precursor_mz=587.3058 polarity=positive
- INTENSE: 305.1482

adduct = [2M+Na]+
formula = C14H22N2O4
rdbe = 5
instrument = Bruker timsTOF Pro 2
collision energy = stepped 20/40/60 eV
ccs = 241.9
